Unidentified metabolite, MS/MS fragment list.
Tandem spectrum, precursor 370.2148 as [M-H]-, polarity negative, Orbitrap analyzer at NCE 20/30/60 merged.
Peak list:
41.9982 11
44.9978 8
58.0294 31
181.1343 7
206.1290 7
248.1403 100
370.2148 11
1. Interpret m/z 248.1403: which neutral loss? C8H10O
2. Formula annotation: C21H29N3O3
3. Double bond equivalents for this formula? 9
4. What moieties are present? amide, secondary amine, benzene ring, piperidine
5. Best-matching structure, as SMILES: CC(=O)NCC12CC(C(=O)NCCc3ccccc3)(C1)C1(CCNCC1)O2
